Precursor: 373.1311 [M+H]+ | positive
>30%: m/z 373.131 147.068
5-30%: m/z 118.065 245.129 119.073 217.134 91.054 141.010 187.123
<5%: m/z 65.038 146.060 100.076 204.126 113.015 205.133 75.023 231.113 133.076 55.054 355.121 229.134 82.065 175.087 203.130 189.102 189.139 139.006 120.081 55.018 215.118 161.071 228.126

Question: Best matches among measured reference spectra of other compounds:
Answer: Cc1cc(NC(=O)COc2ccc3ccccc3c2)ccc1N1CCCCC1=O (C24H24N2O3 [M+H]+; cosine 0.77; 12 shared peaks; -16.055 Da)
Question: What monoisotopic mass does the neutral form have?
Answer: 372.1241
Question: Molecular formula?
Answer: C20H21ClN2O3
Question: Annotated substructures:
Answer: amide, lactam, benzene ring, aryl chloride
Question: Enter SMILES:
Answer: C1CCN(c2cc(NC(=O)COc3ccc(Cl)cc3)ccc2C)C(=O)C1
Question: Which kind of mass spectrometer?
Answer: Orbitrap ID-X, MSn scans merged into one pseudo-MS2
Question: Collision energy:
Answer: merged NCE 20/40/45/60
